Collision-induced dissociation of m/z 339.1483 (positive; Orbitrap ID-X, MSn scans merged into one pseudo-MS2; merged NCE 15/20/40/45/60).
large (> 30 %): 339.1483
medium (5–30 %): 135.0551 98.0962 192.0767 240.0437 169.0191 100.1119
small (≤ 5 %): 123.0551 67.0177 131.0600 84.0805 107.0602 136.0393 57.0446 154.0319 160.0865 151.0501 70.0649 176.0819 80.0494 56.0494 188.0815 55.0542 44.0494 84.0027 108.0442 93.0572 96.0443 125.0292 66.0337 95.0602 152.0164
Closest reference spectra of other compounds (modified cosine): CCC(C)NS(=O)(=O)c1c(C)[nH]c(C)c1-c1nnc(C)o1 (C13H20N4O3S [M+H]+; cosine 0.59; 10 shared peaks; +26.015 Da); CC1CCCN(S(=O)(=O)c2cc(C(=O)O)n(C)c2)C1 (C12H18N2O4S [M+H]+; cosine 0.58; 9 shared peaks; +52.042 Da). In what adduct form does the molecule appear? [M+H]+. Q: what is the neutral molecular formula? C15H22N4O3S. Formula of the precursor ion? C15H23N4O3S+. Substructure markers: 84.0805 = tetrahydropyridinium (piperidine type). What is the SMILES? Cc1nnc(-c2c(C)[nH]c(C)c2S(=O)(=O)N2CCCC(C)C2)o1.
